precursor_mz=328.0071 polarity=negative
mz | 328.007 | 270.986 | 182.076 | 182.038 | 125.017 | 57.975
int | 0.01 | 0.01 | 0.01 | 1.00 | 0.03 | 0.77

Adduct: [M-H]-
Which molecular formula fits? C13H13Cl2N3OS
Structure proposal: Clc1ccc(C2NC(=S)NC(C)=C2C(=O)NC)c(Cl)c1
MS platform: Orbitrap ID-X
Collision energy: 20% (normalized)
